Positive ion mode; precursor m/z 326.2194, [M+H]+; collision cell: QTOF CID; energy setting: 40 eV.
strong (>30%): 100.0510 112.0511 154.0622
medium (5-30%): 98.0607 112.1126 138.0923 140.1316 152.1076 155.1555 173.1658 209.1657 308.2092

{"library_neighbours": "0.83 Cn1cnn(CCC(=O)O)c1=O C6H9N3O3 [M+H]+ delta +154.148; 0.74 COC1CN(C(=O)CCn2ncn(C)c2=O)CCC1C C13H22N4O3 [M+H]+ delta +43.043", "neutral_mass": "325.2114", "candidate_formulas": "C15H27N5O3 (+2.3 ppm), C14H32ClN3O3 (-3.4 ppm), C10H25F2N9O (-8.9 ppm); 14 CHNOPSFCl formulas within 10 ppm", "formula": "C15H27N5O3", "groups": "amide; alcohol; tertiary amine; piperazine", "smiles": "CC1CN(CC(C)(C)O)CCN1C(=O)CCn1ncn(C)c1=O"}
